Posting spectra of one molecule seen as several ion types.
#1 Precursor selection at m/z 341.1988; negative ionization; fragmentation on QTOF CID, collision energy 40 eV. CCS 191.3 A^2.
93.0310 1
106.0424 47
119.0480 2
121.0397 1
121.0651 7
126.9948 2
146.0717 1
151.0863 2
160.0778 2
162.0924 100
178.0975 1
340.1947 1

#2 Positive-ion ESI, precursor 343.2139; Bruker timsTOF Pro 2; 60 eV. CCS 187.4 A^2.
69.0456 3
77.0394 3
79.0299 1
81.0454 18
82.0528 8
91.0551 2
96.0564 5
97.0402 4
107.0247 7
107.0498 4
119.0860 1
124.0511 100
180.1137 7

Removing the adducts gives 342.2061 from 341.1988 as [M-H]-, 342.2066 from 343.2139 as [M+H]+.
Question: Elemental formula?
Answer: C19H26N4O2
Question: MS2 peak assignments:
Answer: from the [M-H]- precursor, 162.0924 C10H12NO-, 121.0651 C8H9O-, 106.0424 C5H4N3-
Question: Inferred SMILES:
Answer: CCCCn1ncc(NC(=O)N2Cc3ccccc3OCC2C)c1C
